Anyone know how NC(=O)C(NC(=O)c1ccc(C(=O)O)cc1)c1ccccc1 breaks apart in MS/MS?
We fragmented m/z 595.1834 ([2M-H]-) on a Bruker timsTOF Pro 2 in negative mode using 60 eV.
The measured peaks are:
mz = [254.081,210.092,208.075,121.028,119.039,105.036,104.049]
y = [12,100,5,21,4,7,9]
